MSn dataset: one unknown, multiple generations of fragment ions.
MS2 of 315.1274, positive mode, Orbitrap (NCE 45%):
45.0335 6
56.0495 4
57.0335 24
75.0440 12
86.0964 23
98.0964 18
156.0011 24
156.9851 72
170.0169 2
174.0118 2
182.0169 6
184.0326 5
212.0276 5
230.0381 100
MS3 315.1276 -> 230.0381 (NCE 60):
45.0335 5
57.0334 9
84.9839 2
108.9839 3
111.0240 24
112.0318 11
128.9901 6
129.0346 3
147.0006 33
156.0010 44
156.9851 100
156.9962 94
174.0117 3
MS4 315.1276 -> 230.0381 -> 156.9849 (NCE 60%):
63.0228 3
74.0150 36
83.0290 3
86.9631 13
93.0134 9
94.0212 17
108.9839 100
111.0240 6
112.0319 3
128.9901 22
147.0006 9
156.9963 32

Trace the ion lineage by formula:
C15H21ClFN2O2+ -(C5H11N)-> C10H10ClFNO2+ -(C3H7NO)-> C7H3ClFO+
{"adduct": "[M+H]+", "formula": "C15H20ClFN2O2", "smiles": "O=C(NC(CO)CN1CCCCC1)c1cc(F)cc(Cl)c1"}
